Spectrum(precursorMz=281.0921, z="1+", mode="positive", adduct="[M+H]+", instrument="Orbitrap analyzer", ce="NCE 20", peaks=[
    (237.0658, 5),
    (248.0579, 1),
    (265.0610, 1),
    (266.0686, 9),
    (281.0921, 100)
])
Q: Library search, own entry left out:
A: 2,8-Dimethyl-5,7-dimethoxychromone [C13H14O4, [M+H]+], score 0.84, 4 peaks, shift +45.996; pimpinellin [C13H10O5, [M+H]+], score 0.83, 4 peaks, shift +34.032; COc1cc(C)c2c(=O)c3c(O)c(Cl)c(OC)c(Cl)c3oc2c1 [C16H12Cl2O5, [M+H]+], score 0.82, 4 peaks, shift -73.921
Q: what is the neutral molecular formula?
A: C16H12N2O3
Q: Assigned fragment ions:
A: 266.0686 C15H10N2O3+, 237.0658 C14H9N2O2+
Q: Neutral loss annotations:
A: CH3 (a methyl radical) to 266.0686
Q: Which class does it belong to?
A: Alkaloids and derivatives > Indolonaphthyridine alkaloids
Q: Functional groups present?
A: methoxy; benzene ring; pyridine; indole
Q: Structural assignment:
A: c1cnc2c(OC)c(OC)c(=O)n3c4ccccc4c1c23
Q: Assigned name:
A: 4,5-DIMETHOXYCANTHIN-6-ONE
Q: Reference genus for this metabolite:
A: Picrasma
